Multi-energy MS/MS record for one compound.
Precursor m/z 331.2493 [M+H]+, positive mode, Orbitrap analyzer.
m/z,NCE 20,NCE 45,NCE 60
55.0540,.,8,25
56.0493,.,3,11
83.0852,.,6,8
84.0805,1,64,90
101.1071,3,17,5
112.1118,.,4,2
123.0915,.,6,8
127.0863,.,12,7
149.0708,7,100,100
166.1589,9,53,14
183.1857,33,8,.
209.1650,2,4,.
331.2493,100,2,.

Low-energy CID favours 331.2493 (C19H31N4O+), whereas high-energy CID favours 149.0708 (C8H9N2O+).
fragments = 183.1857 C11H23N2+, 166.1589 C11H20N+, 149.0708 C8H9N2O+, 127.0863 C6H11N2O+, 101.1071 C5H13N2+, 84.0805 C5H10N+, 56.0493 C3H6N+, 55.0540 C4H7+
formula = C19H30N4O
smiles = Cc1ccc(NC(=O)NCC2CCCN2C2CCCCC2)c(C)n1
